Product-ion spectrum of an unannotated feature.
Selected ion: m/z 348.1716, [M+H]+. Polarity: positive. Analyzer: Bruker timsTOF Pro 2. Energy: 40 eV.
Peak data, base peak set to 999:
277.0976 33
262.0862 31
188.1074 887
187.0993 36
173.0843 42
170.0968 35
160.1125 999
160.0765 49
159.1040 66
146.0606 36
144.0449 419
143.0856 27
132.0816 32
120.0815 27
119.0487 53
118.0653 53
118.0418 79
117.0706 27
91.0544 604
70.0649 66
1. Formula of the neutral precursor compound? C21H21N3O2
2. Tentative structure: O=C(NCc1ccc(C(=O)N2CCCC2)cc1)c1c[nH]c2ccccc12
